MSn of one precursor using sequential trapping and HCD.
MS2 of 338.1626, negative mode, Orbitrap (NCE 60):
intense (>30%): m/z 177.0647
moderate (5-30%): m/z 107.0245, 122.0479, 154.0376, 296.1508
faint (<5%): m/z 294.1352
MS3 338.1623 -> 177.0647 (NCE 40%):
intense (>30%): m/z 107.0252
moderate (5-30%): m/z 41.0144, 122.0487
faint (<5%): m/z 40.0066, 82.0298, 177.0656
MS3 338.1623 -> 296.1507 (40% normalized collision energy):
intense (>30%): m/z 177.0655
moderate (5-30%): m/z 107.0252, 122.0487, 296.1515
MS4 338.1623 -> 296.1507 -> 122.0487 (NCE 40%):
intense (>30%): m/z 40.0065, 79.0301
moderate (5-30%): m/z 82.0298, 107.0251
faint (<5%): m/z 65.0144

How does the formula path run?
C18H20N5O2- -(C11H13O)-> C7H7N5O-
C18H20N5O2- -(C2H2O)-> C16H18N5O-
adduct	[M-H]-
formula	C18H21N5O2
smiles	CCc1ccc(CN(C(C)=O)c2nc3nc(C)c(C)c(=O)n3[nH]2)cc1
name	N-{5,6-DIMETHYL-7-OXO-4H,7H-[1,2,4]TRIAZOLO[1,5-A]PYRIMIDIN-2-YL}-N-[(4-ETHYLPHENYL)METHYL]ACETAMIDE
